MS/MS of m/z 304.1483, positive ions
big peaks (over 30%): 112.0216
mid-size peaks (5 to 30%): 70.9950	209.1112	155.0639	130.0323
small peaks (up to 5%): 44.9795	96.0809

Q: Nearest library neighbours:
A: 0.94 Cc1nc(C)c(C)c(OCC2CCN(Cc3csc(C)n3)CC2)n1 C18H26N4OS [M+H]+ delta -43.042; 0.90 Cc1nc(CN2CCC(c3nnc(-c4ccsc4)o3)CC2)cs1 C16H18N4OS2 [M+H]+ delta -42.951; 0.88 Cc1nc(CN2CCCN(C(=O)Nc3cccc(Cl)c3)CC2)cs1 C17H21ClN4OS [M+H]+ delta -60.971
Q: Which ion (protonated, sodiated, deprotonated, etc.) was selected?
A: [M+H]+
Q: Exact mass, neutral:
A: 303.1405
Q: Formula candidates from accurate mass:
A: C10H20F3N3O4 (+1.4 ppm), C16H21N3OS (+1.6 ppm), C11H16F3N7 (-3.0 ppm), C14H23FNO3P (+3.5 ppm), C14H26NO2PS (-3.8 ppm); 13 CHNOPSFCl formulas within 5 ppm
Q: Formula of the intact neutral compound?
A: C16H21N3OS
Q: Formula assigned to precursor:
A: C16H22N3OS+
Q: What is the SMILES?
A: c1(OCC2CCCN(Cc3csc(C)n3)C2)ccncc1
Q: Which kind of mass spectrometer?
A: Orbitrap ID-X
Q: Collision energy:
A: 60% (normalized)
